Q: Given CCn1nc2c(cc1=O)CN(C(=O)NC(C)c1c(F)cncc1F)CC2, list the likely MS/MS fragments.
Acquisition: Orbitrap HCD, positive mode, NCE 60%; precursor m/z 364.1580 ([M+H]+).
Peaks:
80.0494;4|107.0604;5|116.0306;28|124.0631;2|125.0710;3|135.0554;3|135.0917;3|140.0506;12|149.0585;7|150.0662;100|152.0818;15|156.0768;2|177.0773;4|178.0613;4|178.0976;36|180.1132;2
